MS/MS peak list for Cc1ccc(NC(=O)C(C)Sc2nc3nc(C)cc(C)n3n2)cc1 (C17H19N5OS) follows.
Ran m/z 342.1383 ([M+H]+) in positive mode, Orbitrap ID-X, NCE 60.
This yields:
over 30%: 207.070
5 to 30%: 58.995 74.005 108.068 125.071 134.071 134.096 136.087 148.087 149.082 180.059
up to 5%: 82.065 107.060 125.016 140.057 148.075 166.043 193.054
